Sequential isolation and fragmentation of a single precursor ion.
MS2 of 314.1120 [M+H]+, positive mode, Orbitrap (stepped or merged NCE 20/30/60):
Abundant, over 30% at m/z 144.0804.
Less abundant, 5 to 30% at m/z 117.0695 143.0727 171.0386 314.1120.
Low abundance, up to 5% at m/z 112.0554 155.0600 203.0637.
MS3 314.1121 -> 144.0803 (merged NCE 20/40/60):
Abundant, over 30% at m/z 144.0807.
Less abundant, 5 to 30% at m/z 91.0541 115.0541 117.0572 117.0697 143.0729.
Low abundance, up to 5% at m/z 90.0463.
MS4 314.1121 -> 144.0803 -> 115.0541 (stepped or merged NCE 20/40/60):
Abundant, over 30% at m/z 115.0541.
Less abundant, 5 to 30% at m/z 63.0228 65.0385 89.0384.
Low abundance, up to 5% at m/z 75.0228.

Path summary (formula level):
C17H17FN3S+ -(C7H7FN2S)-> C10H10N+ -(CH3N)-> C9H7+
formula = C17H16FN3S
smiles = Fc1ccccc1NC(=S)NCCc1c[nH]c2ccccc12
